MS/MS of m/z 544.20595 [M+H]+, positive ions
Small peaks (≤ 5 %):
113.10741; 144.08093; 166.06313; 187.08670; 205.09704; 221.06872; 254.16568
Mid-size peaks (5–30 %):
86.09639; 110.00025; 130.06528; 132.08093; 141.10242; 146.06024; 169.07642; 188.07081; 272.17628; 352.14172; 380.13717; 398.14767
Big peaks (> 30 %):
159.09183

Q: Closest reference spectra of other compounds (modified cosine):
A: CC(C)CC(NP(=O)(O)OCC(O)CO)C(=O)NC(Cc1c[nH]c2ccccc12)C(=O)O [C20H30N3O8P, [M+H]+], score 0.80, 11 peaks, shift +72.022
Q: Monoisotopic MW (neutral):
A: 543.1982
Q: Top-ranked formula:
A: C23H34N3O10P
Q: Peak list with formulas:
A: 398.14767 C17H25N3O6P+, 352.14172 C16H23N3O4P+, 159.09183 C10H11N2+, 132.08093 C9H10N+, 86.09639 C5H12N+
Q: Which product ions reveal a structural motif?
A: 159.09183 = tryptophan immonium; 130.06528 = indolylmethyl (quinolinium); 86.09639 = leucine/isoleucine immonium
Q: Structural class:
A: Amino acids, peptides, and analogues
Q: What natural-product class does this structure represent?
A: Amino acids and Peptides / Small peptides
Q: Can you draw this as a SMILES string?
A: CC(C)CC(NP(=O)(O)OC1OC(C)C(O)C(O)C1O)C(=O)NC(Cc1c[nH]c2ccccc12)C(=O)O
Q: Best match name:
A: phosphoramidon
Q: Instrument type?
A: Orbitrap ID-X
Q: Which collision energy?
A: merged NCE 15/20/60
